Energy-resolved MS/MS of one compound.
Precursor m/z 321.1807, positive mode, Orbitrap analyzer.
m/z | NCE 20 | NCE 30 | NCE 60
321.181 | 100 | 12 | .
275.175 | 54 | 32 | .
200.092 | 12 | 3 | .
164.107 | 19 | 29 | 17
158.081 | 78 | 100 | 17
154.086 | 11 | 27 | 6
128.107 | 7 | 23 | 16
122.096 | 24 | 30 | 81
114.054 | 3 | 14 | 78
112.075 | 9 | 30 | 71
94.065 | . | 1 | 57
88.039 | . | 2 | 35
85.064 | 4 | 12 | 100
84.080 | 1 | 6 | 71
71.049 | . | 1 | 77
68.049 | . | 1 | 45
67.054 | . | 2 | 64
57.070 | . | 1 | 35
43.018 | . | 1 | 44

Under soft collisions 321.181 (C17H25N2O4+) leads; under hard collisions 85.064 (C5H9O+) leads.
ADDUCT	[M+H]+
FRAGMENTS	275.175 C16H23N2O2+; 200.092 C9H14NO4+; 164.107 C10H14NO+; 158.081 C7H12NO3+; 154.086 C8H12NO2+; 128.107 C7H14NO+; 122.096 C8H12N+; 114.054 C5H8NO2+
FORMULA	C17H24N2O4
SMILES	OC(=O)C(CC(=O)Nc1ccccc1CC)NCC1CCCO1
NAME	4-(2-ethylanilino)-4-oxo-2-(oxolan-2-ylmethylamino)butanoic acid
